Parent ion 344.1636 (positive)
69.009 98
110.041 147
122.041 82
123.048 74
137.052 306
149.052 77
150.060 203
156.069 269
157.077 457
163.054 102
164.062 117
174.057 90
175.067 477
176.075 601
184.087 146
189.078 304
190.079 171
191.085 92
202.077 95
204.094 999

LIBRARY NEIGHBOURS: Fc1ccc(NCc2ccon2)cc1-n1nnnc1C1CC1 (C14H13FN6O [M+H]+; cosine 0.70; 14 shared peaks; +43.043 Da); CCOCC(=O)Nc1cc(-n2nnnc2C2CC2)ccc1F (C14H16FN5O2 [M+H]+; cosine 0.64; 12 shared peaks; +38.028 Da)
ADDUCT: [M+H]+
FORMULA: C16H18FN7O
SMILES: CCCc1noc(CNc2ccc(F)c(-n3nnnc3C3CC3)c2)n1
INSTRUMENT: Bruker timsTOF Pro 2
COLLISION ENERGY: 40 eV
CCS: 181.6
